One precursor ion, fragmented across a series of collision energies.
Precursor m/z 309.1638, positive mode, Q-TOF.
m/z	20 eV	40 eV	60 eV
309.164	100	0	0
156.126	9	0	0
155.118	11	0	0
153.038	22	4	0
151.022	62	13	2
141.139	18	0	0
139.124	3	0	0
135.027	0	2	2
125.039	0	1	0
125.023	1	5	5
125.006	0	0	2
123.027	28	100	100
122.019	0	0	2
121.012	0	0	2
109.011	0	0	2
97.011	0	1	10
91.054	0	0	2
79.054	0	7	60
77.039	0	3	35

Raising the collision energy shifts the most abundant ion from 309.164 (C16H25N2O2S+) to 123.027 (C7H7S+).
Question: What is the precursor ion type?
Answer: [M+H]+
Question: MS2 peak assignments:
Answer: 155.118 C8H15N2O+; 153.038 C8H9OS+; 151.022 C8H7OS+; 141.139 C8H17N2+; 123.027 C7H7S+; 97.011 C5H5S+; 79.054 C6H7+
Question: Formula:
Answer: C16H24N2O2S
Question: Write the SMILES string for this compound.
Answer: CCC(O)CN1CCN(C(=O)c2sccc2C2CC2)CC1
